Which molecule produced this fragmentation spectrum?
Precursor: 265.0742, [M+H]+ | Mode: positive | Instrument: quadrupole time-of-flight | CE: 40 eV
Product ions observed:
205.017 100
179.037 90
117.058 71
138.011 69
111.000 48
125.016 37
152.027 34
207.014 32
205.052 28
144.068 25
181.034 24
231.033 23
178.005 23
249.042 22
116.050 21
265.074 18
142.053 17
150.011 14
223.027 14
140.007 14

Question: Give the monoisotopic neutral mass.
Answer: 264.0666
Question: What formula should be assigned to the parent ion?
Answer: C13H14ClN2O2+
Question: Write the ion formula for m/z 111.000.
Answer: C6H4Cl+
Question: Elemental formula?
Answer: C13H13ClN2O2
Question: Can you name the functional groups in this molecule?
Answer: carboxylic acid; benzene ring; pyrazole; aryl chloride
Question: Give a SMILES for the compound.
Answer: CC(C)c1c(C(=O)O)cnn1-c1cccc(Cl)c1
